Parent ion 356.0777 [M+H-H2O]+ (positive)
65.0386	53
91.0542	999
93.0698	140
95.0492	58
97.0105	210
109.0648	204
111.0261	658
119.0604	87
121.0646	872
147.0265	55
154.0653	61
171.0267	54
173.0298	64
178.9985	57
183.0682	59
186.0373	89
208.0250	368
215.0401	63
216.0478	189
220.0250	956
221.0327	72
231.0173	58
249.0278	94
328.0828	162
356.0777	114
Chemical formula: C19H19NO3S2
RDBE: 11
Structure, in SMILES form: Cc1ccccc1OCC(=O)NCC(O)(c1cccs1)c1cccs1
MS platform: Orbitrap ID-X
CE: stepped or merged NCE 20/30/60
